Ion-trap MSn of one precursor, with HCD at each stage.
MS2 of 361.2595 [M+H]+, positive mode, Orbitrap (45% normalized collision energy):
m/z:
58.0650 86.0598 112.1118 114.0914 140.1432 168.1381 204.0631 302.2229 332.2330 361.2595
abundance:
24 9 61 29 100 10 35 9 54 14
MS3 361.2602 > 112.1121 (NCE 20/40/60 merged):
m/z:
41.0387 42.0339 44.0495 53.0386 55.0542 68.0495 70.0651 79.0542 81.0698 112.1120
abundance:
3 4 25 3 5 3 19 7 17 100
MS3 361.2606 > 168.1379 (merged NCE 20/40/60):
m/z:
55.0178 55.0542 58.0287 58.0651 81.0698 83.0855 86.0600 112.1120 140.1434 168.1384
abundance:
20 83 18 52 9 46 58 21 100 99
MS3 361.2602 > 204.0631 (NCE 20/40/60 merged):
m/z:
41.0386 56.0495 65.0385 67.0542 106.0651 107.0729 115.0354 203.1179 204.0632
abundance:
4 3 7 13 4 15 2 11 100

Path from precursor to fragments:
C20H33N4O2+ -(C13H19N3O2)-> C7H14N+
C20H33N4O2+ -(C10H15N3O)-> C10H18NO+
- what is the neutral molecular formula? C20H32N4O2
- SMILES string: CC(C(=O)N(C)C1CCCCC1)n1cnc2c1CCNC21CCOCC1
